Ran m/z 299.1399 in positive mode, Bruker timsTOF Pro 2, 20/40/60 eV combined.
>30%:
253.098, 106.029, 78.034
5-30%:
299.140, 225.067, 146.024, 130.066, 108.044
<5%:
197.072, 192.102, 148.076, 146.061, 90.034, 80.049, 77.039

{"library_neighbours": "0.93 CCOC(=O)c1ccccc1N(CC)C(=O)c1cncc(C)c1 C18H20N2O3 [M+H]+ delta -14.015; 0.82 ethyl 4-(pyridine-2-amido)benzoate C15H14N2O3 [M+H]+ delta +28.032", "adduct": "[M+H]+", "neutral_mass": "298.1317", "formula": "C17H18N2O3", "precursor_ion": "C17H19N2O3+", "fragments": "253.098 C15H13N2O2+, 106.029 C6H4NO+, 78.034 C5H4N+", "rdbe": "10", "smiles": "CCOC(=O)c1ccccc1N(CC)C(=O)c1cccnc1", "name": "ethyl 2-(N-ethylpyridine-3-amido)benzoate"}
